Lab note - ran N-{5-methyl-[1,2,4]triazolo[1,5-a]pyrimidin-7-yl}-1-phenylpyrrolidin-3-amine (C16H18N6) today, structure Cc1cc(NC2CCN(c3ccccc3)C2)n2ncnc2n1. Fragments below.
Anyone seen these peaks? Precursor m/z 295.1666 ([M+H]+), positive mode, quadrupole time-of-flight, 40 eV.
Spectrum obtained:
77.0390 145 C6H5+
104.0501 345 C7H6N+
106.0655 36 C7H8N+
109.0513 34
117.0578 20 C8H7N+
118.0655 47 C8H8N+
130.0655 38 C9H8N+
131.0731 47 C9H9N+
135.0671 87 C6H7N4+
144.0814 175 C10H10N+
146.0973 1000 C10H12N+
150.0780 97 C6H8N5+
Ion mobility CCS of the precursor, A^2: 175.4
